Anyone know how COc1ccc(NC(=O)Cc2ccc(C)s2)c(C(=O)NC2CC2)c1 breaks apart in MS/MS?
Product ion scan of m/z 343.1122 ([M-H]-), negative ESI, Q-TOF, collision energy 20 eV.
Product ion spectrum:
137.007 6%
161.036 3%
190.075 13%
205.098 100%
216.054 2%
231.078 5%
343.113 22%
Ion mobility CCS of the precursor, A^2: 187.7
